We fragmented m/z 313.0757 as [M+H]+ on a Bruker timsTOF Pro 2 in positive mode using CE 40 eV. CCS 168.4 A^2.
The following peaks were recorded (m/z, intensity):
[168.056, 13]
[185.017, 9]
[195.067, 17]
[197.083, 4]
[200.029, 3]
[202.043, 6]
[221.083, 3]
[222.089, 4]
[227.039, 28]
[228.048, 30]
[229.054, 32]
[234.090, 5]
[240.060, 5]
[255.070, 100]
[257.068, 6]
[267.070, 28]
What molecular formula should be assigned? C15H12N4O2S. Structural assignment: O=C1OCCC1Sc1ncnc2c1cnn2-c1ccccc1.
